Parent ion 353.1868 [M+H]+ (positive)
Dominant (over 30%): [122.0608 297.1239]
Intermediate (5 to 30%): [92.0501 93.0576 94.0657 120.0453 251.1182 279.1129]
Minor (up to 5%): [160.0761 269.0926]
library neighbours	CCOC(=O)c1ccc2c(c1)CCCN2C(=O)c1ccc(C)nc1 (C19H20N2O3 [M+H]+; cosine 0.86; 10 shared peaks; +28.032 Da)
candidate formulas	C12H26FN6O3P (+2.0 ppm), C21H24N2O3 (+2.4 ppm), C17H28F3O2P (+4.6 ppm), C15H25N6O2P (+5.3 ppm), C18H26ClFN4 (-9.9 ppm); 48 CHNOPSFCl formulas within 10 ppm
formula	C21H24N2O3
groups	ester, amide, benzene ring, pyridine
smiles	N1(C(=O)c2ccc(C)nc2)CCCc2cc(C(=O)OC(C)(C)C)ccc21
instrument	Bruker timsTOF Pro 2
collision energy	20/40/60 eV combined
ccs	197.3
